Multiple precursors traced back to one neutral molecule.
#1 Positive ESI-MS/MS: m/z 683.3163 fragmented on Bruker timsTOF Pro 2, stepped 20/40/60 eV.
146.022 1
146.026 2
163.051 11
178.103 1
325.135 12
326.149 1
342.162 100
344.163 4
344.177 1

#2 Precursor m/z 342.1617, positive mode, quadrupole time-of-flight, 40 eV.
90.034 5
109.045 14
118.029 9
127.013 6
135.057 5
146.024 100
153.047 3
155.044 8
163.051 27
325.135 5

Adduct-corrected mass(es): 341.1545 from 683.3163 as [2M+H]+, 341.1544 from 342.1617 as [M+H]+.
Formula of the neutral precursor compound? C19H20FN3O2
MS2 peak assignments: from the [2M+H]+ precursor, 342.162 C19H21FN3O2+, 325.135 C19H18FN2O2+
Translate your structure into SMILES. NC(=O)Nc1cccc(C(=O)N2CCCC2Cc2ccc(F)cc2)c1
